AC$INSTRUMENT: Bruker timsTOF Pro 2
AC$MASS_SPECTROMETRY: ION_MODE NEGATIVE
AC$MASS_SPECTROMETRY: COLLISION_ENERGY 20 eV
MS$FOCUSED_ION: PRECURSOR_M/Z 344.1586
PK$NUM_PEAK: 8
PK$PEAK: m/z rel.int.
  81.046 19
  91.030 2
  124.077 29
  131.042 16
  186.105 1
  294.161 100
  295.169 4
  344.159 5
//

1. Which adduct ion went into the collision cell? [M-H]-
2. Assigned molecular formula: C19H21F2N3O
3. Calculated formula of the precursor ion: C19H20F2N3O-
4. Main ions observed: 294.161 C18H20N3O-; 131.042 C5H5F2N2-; 124.077 C7H10NO-; 81.046 C4H5N2-
5. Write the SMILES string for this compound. O=C(CC1C=CCC1)NC(Cc1nccn1C(F)F)c1ccccc1
